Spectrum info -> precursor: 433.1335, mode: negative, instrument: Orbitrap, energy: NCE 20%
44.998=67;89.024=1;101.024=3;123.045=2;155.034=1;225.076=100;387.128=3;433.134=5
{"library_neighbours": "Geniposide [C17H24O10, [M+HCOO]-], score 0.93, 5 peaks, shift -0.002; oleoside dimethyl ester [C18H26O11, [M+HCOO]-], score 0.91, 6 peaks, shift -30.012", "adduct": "[M+HCOO]-", "formula": "C17H24O10", "class": "Lipids and lipid-like molecules > Prenol lipids > Terpene glycosides", "np_class": "Terpenoids / Monoterpenoids / Iridoids monoterpenoids", "groups": "ester; ketone; alcohol; methoxy; glycoside", "smiles": "C1(O)C(CO)OC(OC2OC=C(C(=O)OC)C3CC(=O)C(C)C23)C(O)C1O", "name": "7-Ketologanin", "reported_from": "Lonicera caerulea, Lonicera tatarica"}
